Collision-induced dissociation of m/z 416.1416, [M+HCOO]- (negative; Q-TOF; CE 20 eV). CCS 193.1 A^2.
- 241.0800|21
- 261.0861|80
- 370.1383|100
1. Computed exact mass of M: 371.1457
2. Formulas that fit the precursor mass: C18H18F5N3 (+3.5 ppm), C16H31Cl2NO2S (-5.0 ppm), C17H20F3N3O3 (-6.1 ppm), C16H23FN3O4P (+6.4 ppm), C12H23F6N3OS (-8.6 ppm); 82 CHNOPSFCl formulas within 10 ppm
3. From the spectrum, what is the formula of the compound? C17H20F3N3O3
4. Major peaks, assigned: 370.1383 C17H19F3N3O3-; 261.0861 C11H12F3N2O2-
5. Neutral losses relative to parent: CH2O2 (formic acid from the adduct) to 370.1383
6. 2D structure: Cc1noc(C)c1CN(C)C(=O)NCc1cccc(OCC(F)(F)F)c1
